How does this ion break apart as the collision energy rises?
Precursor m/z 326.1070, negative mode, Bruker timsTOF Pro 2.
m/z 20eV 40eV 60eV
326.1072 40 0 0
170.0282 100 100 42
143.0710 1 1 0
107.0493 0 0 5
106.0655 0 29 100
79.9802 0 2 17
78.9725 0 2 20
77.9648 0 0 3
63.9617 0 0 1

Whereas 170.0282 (C7H8NO2S-) is the most intense fragment under gentle conditions, 106.0655 (C7H8N-) prevails under harsh ones.
1. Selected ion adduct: [M-H]-
2. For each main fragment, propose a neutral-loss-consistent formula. 170.0282 C7H8NO2S-; 106.0655 C7H8N-; 79.9802 H2NO2S-; 78.9725 HNO2S-
3. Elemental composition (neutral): C15H21NO5S
4. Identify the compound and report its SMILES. Cc1cccc(S(=O)(=O)NCC(C(=O)O)C2CCOCC2)c1
